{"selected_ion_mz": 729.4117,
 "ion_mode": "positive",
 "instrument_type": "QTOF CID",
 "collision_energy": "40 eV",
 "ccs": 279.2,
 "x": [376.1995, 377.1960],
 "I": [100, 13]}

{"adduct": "[2M+Na]+", "formula": "C21H27N3O2"}
